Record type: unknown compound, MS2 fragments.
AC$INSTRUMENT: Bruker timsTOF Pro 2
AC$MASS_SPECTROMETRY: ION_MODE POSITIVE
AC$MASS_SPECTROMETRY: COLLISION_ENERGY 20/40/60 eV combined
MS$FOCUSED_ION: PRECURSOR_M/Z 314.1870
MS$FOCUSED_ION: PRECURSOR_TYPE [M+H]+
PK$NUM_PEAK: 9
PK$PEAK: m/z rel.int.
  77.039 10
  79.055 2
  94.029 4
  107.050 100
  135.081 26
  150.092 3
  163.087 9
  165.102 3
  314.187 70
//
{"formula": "C18H23N3O2", "smiles": "CCOc1ccc(CNC(=O)c2cnc(C(C)C)nc2C)cc1"}
